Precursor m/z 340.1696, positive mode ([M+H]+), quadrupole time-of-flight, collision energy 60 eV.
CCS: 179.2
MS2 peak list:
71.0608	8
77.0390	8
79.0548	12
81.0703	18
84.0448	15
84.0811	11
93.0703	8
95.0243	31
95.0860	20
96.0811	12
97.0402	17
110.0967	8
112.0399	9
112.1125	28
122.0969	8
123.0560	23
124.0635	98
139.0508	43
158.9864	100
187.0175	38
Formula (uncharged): C16H25N3O3S. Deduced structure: C=CCC1N(S(=O)(=O)c2cnn3c2OCCC3)CCCC1(C)C.
